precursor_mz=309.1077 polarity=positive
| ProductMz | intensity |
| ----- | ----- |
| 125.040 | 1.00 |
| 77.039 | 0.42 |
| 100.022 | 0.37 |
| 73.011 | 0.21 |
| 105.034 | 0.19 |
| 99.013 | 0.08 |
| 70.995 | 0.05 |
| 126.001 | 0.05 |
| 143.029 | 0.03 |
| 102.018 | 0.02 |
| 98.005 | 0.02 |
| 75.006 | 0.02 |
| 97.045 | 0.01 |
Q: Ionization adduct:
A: [M+H]+
Q: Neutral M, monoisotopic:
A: 308.0995
Q: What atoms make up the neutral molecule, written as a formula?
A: C15H17FN2O2S
Q: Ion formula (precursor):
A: C15H18FN2O2S+
Q: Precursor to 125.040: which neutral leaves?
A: C8H12N2OS
Q: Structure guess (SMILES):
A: Cc1ncsc1C(=O)NCc1ccc(OC(C)C)c(F)c1
Q: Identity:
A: N-{[3-fluoro-4-(propan-2-yloxy)phenyl]methyl}-4-methyl-1,3-thiazole-5-carboxamide
Q: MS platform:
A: Bruker timsTOF Pro 2
Q: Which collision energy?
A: 60 eV
Q: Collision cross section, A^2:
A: 183.7
